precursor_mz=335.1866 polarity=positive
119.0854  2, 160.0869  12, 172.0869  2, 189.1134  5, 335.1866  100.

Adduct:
[M+H]+
Which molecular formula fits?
C20H22N4O
Main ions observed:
189.1134 C10H13N4+; 160.0869 C9H10N3+
Please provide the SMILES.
CCC(C(=O)N1CCc2c(cnc3cc(C)nn23)C1)c1ccccc1
Which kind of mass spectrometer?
Orbitrap ID-X
Which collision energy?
NCE 20%
